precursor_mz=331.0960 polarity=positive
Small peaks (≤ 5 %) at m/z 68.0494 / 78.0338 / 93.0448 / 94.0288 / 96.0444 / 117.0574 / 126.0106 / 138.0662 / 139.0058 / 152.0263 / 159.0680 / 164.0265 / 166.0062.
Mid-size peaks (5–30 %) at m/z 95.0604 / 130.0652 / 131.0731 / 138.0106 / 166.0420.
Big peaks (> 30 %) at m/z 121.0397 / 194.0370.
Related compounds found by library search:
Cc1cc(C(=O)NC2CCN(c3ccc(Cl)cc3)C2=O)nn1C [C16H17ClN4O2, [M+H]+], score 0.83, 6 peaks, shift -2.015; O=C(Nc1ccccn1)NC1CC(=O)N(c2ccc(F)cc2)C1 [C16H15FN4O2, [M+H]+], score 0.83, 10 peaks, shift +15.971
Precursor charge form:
[M+H]+
Candidate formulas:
C19H16F2OS (-0.8 ppm), C16H15ClN4O2 (+1.1 ppm), C13H19Cl2F3N2 (+3.0 ppm); 41 CHNOPSFCl formulas within 5 ppm
Candidate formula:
C16H15ClN4O2
Q: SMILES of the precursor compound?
O=C(Nc1cccnc1)NC1CC(=O)N(c2ccc(Cl)cc2)C1
Instrument:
Orbitrap ID-X
CE:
NCE 60
